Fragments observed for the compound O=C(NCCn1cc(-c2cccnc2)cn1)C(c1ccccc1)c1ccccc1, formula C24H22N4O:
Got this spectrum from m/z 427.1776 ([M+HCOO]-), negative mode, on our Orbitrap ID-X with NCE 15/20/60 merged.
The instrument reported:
44.9978 <384>
144.0567 <30>
165.0712 <27>
167.0861 <999>
381.1711 <418>
